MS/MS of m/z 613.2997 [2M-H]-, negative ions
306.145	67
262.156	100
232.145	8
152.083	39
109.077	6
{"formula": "C15H21N3O4", "fragments": "306.145 C15H20N3O4-, 262.156 C14H20N3O2-, 232.145 C13H18N3O-, 152.083 C7H10N3O-, 109.077 C6H9N2-", "groups": "carboxylic acid, amide, pyrrolidine, pyrazole", "smiles": "CC(C)c1cc(C(=O)N2CC3COCCC3(C(=O)O)C2)n[nH]1", "name": "(3aS,7aS)-2-[5-(propan-2-yl)-1H-pyrazole-3-carbonyl]-octahydropyrano[3,4-c]pyrrole-7a-carboxylic acid", "instrument": "Bruker timsTOF Pro 2", "collision_energy": "60 eV", "ccs": "246.1"}
